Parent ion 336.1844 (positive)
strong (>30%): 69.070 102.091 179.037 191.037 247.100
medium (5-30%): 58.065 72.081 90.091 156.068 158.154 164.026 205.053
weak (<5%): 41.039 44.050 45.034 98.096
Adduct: [M+H]+
Candidate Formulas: C15H29NO5S (+1.4 ppm), C18H26ClN3O (+2.0 ppm), C10H24F3N5O4 (-2.7 ppm), C17H31Cl2NO (-3.4 ppm); 13 CHNOPSFCl formulas within 5 ppm
Formula: C18H26ClN3O
Rdbe: 7
Class: Organoheterocyclic compounds > Quinolines and derivatives > Aminoquinolines and derivatives
Smiles: CCN(CCO)CCCC(C)Nc1ccnc2cc(Cl)ccc12
Name: Hydroxychloroquine
Instrument: Orbitrap ID-X
Collision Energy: 60% (normalized)
